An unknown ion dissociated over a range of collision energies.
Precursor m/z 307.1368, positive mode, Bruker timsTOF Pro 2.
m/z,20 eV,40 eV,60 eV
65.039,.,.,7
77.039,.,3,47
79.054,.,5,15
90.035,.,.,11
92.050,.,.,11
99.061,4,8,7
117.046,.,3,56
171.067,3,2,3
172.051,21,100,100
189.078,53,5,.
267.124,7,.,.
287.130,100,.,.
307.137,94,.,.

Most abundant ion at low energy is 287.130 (C15H16FN4O+); at high energy it is 172.051 (C9H6N3O+).
Q: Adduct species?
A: [M+H]+
Q: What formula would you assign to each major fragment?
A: 287.130 C15H16FN4O+; 189.078 C9H9N4O+; 172.051 C9H6N3O+; 79.054 C6H7+; 77.039 C6H5+
Q: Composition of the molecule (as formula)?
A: C15H16F2N4O
Q: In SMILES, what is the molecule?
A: O=C(NC1CCC(F)(F)CC1)c1ncn(-c2ccccc2)n1
Q: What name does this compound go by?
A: N-(4,4-difluorocyclohexyl)-1-phenyl-1H-1,2,4-triazole-3-carboxamide
